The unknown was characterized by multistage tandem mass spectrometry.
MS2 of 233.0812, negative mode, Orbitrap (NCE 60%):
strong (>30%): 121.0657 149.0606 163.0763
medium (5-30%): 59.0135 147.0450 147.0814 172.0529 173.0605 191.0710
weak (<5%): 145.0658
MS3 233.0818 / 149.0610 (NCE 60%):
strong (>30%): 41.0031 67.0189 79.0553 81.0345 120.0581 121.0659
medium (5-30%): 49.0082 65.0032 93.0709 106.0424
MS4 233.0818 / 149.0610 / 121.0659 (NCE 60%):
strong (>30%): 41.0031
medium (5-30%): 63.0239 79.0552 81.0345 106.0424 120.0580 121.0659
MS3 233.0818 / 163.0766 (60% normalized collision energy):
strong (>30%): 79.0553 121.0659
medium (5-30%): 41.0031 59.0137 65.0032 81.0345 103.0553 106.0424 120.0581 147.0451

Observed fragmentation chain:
C13H13O4-, minus C4H4O2 gives C9H9O2-, minus CO gives C8H9O-
C13H13O4-, minus C3H2O2 gives C10H11O2-
- Name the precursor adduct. [M-H]-
- Which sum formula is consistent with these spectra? C13H14O4
- Structure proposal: CC(=O)c1c(O)cc2c(c1C)C(=O)CC(O)C2
- Putative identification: GTRI-02
- Characteristic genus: Streptomyces
